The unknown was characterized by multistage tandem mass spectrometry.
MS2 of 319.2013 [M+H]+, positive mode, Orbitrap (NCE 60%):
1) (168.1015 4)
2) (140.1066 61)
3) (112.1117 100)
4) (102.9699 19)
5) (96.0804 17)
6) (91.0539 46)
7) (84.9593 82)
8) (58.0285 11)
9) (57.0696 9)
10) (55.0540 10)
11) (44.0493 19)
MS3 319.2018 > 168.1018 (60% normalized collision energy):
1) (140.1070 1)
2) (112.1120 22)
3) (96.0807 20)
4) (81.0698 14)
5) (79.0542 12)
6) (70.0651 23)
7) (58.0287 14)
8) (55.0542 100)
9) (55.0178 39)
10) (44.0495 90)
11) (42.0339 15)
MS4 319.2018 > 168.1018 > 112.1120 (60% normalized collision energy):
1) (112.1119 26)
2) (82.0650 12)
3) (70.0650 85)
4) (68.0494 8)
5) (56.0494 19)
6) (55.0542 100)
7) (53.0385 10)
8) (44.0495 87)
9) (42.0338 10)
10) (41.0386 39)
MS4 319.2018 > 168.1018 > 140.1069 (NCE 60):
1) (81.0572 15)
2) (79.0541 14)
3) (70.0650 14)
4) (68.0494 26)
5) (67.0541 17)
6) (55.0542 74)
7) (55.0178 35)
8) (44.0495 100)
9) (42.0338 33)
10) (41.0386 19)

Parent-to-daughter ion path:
C18H27N2O3+ -(C9H13NO)-> C9H14NO2+ -(C2O2)-> C7H14N+
C18H27N2O3+ -(C9H13NO)-> C9H14NO2+ -(CO)-> C8H14NO+
Question: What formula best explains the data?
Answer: C18H26N2O3
Question: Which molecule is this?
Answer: N-[(2-ethoxyphenyl)methyl]-2-(2-oxoazocan-1-yl)acetamide
Question: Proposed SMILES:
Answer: CCOc1ccccc1CNC(=O)CN1CCCCCCC1=O
